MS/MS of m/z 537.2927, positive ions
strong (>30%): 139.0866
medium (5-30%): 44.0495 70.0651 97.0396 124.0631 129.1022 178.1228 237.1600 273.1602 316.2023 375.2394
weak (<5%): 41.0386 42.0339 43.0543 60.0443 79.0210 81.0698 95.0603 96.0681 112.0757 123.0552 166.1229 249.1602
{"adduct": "[M+H]+", "formula": "C26H40N4O8", "fragments": "375.2394 C20H31N4O3+, 139.0866 C7H11N2O+, 44.0495 C2H6N+", "smiles": "NC(=O)CCNCCCOc1ccc(Cc2c(OC3OC(CO)C(O)C(O)C3O)n[nH]c2C(C)C)c(C)c1", "instrument": "Orbitrap ID-X, MSn scans merged into one pseudo-MS2", "collision_energy": "NCE 20/30/40/60 merged"}
